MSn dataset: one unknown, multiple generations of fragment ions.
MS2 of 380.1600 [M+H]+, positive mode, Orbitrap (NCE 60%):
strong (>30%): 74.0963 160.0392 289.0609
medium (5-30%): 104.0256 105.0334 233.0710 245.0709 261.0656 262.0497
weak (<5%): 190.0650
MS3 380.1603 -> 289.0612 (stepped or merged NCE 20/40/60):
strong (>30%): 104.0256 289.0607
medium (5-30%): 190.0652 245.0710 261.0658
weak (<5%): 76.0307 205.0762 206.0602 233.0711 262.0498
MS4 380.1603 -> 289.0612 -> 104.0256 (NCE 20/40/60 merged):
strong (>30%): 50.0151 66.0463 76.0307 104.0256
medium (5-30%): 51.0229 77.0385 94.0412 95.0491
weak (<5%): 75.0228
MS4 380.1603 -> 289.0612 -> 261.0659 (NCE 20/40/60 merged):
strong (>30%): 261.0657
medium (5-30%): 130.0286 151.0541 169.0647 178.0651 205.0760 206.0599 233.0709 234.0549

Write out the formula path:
C21H22N3O4+ -(C4H13NO)-> C17H9N2O3+ -(C10H5N2O2)-> C7H4O+
C21H22N3O4+ -(C4H13NO)-> C17H9N2O3+ -(CO)-> C16H9N2O2+
- Elemental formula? C21H21N3O4
- Structure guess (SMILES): CCN(CC)C(=O)c1ccccc1NC(=O)CN1C(=O)c2ccccc2C1=O
- Proposed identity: 2-{[(1,3-dioxo-1,3-dihydro-2H-isoindol-2-yl)acetyl]amino}-N,N-diethylbenzamide
